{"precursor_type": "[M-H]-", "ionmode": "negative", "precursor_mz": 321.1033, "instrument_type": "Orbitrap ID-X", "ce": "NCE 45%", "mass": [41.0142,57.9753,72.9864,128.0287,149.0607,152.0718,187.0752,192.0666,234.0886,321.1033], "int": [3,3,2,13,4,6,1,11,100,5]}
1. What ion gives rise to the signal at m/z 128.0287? C4H6N3S-
2. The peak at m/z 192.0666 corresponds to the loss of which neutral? C4H7N3S
3. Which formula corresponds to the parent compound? C14H18N4O3S
4. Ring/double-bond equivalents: 8
5. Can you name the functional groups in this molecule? amide; imide
6. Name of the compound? 2-(1,3-dioxo-octahydro-1H-isoindol-2-yl)-N-(5-ethyl-1,3,4-thiadiazol-2-yl)acetamide
7. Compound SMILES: CCc1nnc(NC(=O)CN2C(=O)C3CCCCC3C2=O)s1
